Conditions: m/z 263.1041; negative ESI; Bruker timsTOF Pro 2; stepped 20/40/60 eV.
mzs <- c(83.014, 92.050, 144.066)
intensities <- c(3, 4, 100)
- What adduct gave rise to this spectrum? [M-H]-
- Formula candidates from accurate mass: C13H16N2O4 (+1.4 ppm), C10H17FN2O5 (-2.9 ppm), C16H15F3 (-4.6 ppm), C11H21O5P (-4.9 ppm), C13H16F4O (-8.9 ppm); 17 CHNOPSFCl formulas within 10 ppm
- Deduce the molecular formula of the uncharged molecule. C13H16N2O4
- The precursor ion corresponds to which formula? C13H15N2O4-
- Major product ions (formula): 144.066 C6H10NO3-; 92.050 C6H6N-; 83.014 C4H3O2-
- Which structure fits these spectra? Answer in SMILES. O=C(O)CC1COCCN1C(=O)Cc1cccnc1
